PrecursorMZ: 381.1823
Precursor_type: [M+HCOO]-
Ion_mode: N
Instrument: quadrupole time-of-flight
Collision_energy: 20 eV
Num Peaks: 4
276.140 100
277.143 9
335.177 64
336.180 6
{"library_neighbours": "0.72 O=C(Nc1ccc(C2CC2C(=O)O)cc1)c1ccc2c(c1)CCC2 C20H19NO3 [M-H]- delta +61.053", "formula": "C21H24N2O2", "precursor_ion": "C22H25N2O4-", "fragments": "335.177 C21H23N2O2-; 276.140 C19H18NO-", "rdbe": "11", "groups": "amide, alcohol, primary amine, benzene ring", "name": "4-amino-3-hydroxy-N-({tetracyclo[6.6.2.0^{2,7}.0^{9,14}]hexadeca-2,4,6,9,11,13-hexaen-15-yl}methyl)butanamide", "smiles": "NCC(O)CC(=O)NCC1CC2c3ccccc3C1c1ccccc12"}
